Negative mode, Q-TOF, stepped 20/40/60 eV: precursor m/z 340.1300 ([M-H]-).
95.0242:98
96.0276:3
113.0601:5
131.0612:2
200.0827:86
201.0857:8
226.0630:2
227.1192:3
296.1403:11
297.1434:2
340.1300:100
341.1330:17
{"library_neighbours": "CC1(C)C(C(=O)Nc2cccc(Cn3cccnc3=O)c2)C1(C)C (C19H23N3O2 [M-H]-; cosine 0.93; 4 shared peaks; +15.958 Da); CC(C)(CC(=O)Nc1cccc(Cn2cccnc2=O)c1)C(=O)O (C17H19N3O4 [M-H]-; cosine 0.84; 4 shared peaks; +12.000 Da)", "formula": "C18H19N3O4", "fragments": "296.1403 C17H18N3O2-, 200.0827 C11H10N3O-, 95.0242 C4H3N2O-", "smiles": "CC1(C)CC1(C(=O)O)C(=O)Nc1cccc(Cn2cccnc2=O)c1", "name": "2,2-dimethyl-1-({3-[(2-oxo-1,2-dihydropyrimidin-1-yl)methyl]phenyl}carbamoyl)cyclopropane-1-carboxylic acid"}
